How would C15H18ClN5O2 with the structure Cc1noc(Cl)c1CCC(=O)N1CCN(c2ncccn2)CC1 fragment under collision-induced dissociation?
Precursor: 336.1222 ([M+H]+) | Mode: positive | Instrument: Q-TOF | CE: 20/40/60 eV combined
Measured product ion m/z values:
75.9964	7	C2H3ClN+
79.0306	4
80.0510	4	C5H6N+
95.0618	5	C5H7N2+
96.0568	3	C4H6N3+
122.0725	77
130.0066	12	C5H5ClNO+
133.0644	3
148.0881	24
149.0855	7
163.0973	3	C8H11N4+
165.1145	41
258.1358	8	C13H16N5O+
272.1516	27	C14H18N5O+
300.1465	16	C15H18N5O2+
336.1232	100	C15H19ClN5O2+
CCS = 164.2
